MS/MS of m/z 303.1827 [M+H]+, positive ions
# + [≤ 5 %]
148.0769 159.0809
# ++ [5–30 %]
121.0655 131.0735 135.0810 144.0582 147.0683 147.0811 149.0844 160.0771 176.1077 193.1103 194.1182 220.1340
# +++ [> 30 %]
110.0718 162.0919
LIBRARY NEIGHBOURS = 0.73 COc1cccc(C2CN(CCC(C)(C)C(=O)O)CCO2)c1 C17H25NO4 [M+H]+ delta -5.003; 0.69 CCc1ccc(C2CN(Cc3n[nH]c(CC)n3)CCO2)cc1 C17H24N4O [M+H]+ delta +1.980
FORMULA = C16H22N4O2
FRAGMENTS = 220.1340 C13H18NO2+; 194.1182 C11H16NO2+; 176.1077 C11H14NO+; 162.0919 C10H12NO+; 149.0844 C7H9N4+; 135.0810 C9H11O+; 121.0655 C8H9O+; 110.0718 C5H8N3+
SMILES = O1CCN(C(C)c2nc(C)n[nH]2)CC1c1cccc(OC)c1
INSTRUMENT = Bruker timsTOF Pro 2
COLLISION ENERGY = 40 eV
